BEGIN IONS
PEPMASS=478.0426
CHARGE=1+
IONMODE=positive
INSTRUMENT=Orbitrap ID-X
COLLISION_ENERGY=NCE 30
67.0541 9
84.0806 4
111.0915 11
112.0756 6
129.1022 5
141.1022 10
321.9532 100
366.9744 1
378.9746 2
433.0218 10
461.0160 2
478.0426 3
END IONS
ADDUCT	[M+H]+
FORMULA	C20H20BrN3O4S
NAME	1-[(9-BROMO-5,5-DIOXIDO-6H-DIBENZO[C,E][1,2]THIAZIN-6-YL)ACETYL]-4-PIPERIDINECARBOXAMIDE
SMILES	NC(=O)C1CCN(C(=O)CN2c3ccc(Br)cc3-c3ccccc3S2(=O)=O)CC1
